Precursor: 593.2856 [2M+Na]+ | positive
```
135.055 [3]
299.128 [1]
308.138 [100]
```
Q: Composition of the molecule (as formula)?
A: C16H19N3O2
Q: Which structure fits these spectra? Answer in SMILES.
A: Cc1nc(NC(=O)NC2(c3ccccc3)CCC2)oc1C
Q: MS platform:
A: Bruker timsTOF Pro 2
Q: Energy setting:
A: 20 eV
Q: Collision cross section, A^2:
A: 249.5
